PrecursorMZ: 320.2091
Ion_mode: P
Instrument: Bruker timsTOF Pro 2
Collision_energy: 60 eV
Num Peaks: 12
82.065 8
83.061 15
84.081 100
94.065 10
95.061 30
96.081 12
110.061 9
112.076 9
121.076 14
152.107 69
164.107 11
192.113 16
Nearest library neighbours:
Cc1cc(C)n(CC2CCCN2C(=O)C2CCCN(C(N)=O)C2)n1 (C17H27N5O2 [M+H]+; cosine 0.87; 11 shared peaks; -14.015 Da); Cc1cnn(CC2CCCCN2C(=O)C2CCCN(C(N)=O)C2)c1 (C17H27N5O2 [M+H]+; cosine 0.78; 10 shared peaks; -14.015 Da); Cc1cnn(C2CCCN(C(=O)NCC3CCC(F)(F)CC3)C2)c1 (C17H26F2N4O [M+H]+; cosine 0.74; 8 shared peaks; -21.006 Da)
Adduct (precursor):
[M+H]+
Molecular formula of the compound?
C16H25N5O2
Formula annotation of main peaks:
152.107 C9H14NO+; 95.061 C5H7N2+; 84.081 C5H10N+
Any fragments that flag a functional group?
84.081 = tetrahydropyridinium (piperidine type)
Write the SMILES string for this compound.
Cc1cnn(CC2CCCN2C(=O)C2CCCN(C(N)=O)C2)c1
Name:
3-{2-[(4-methyl-1H-pyrazol-1-yl)methyl]pyrrolidine-1-carbonyl}piperidine-1-carboxamide
